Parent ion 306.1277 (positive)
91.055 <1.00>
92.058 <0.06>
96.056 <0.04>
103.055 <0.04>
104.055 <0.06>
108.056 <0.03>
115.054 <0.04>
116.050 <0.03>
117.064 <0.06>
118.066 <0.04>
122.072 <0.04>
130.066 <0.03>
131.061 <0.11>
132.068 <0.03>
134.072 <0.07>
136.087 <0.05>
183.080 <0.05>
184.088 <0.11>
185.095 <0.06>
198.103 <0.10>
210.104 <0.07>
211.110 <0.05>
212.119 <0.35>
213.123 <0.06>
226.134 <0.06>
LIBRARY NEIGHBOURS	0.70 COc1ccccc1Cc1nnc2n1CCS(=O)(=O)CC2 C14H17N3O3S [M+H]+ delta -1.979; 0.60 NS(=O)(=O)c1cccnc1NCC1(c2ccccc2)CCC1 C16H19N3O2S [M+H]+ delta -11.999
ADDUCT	[M+H]+
FORMULA	C15H19N3O2S
SMILES	CCC(c1ccccc1)c1nnc2n1CCS(=O)(=O)CC2
INSTRUMENT	Bruker timsTOF Pro 2
COLLISION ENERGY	60 eV
CCS	169.4
